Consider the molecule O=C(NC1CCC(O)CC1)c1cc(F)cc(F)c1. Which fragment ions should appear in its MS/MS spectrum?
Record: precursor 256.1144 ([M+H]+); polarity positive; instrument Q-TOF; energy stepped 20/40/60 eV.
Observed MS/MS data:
strong (>30%): 81.0698 [C6H9+] 141.0153 [C7H3F2O+] 158.0416 [C7H6F2NO+]
medium (5-30%): 77.0386 [C6H5+] 79.0544 [C6H7+] 113.0198 [C6H3F2+] 238.1041 [C13H14F2NO+] 256.1147 [C13H16F2NO2+]
weak (<5%): 115.0357 [C6H5F2+]
